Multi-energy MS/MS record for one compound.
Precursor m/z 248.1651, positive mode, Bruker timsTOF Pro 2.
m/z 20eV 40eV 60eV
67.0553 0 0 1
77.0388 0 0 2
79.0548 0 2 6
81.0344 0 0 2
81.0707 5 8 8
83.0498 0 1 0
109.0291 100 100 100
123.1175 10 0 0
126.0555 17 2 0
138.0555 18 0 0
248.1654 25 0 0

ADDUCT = [M+H-H2O]+
FORMULA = C15H23NO3
SMILES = Cc1occc1C(=O)NCC(C)(O)C1CCCCC1
